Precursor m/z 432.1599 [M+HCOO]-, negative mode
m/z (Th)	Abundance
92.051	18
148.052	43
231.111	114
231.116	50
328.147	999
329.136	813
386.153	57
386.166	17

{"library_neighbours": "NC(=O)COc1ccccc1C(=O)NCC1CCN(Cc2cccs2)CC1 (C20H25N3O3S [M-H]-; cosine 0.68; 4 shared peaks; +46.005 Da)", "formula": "C20H25N3O3S", "fragments": "386.153 C20H24N3O3S-, 329.136 C18H21N2O2S-, 328.147 C18H22N3OS-", "smiles": "NC(=O)COc1ccc(C(=O)NCC2CCN(Cc3cccs3)CC2)cc1", "instrument": "Bruker timsTOF Pro 2", "collision_energy": "40 eV", "ccs": "213.8"}
